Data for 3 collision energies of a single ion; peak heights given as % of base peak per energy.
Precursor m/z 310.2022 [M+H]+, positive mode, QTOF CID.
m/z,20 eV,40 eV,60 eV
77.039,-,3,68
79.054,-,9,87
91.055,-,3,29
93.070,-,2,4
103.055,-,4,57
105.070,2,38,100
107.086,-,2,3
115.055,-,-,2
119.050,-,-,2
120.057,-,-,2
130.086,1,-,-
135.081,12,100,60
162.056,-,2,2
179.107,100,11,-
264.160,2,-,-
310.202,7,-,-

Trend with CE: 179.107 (C11H15O2+) dominant early, 105.070 (C8H9+) dominant late.
Peak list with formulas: 179.107 C11H15O2+, 135.081 C9H11O+, 105.070 C8H9+, 103.055 C8H7+, 91.055 C7H7+, 79.054 C6H7+, 77.039 C6H5+
Give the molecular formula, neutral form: C17H27NO4
Compound: [(2S,4R)-1-{[3-(ethoxymethyl)-4-methoxyphenyl]methyl}-4-methoxypyrrolidin-2-yl]methanol
Structure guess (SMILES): CCOCc1cc(CN2CC(OC)CC2CO)ccc1OC
